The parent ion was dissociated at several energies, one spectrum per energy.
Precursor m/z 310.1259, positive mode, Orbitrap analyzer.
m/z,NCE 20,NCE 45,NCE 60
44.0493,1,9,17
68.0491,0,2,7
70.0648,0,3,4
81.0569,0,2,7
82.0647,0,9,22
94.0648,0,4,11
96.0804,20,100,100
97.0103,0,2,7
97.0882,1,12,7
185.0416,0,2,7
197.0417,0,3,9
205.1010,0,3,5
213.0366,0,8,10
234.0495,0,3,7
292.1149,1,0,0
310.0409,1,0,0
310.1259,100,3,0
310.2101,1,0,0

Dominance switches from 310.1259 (C19H20NOS+) to 96.0804 (C6H10N+) across the collision energy range.
- Adduct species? [M+H]+
- Give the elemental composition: C19H19NOS
- Into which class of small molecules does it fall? Cycloheptathiophenes
- Structure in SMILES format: CN1CCC(=C2c3ccccc3CC(=O)c3sccc32)CC1
- Name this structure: ketotifen
